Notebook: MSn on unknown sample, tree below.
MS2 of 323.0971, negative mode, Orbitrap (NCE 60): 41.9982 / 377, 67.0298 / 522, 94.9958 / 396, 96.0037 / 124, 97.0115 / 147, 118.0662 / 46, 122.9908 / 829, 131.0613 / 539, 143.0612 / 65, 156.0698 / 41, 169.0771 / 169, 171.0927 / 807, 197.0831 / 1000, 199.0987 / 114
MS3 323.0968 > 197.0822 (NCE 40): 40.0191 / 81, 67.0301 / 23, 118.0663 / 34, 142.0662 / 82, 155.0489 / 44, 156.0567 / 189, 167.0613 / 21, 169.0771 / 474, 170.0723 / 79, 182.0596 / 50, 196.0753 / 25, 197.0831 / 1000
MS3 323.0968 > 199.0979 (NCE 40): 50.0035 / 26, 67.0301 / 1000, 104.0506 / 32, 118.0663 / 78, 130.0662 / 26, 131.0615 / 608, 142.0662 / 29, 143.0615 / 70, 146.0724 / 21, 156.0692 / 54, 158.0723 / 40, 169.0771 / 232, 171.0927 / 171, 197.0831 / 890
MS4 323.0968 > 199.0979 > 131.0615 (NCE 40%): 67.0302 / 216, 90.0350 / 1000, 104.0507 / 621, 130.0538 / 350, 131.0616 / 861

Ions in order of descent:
C17H15N4OS- -(C6H6OS)-> C11H9N4-
C17H15N4OS- -(C6H4OS)-> C11H11N4- -(C3H4N2)-> C8H7N2-
Ion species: [M-H]-
Based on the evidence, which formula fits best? C17H16N4OS
Molecular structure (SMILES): CC(=NNC(=O)Cc1cccs1)c1ccc(-n2ccnc2)cc1
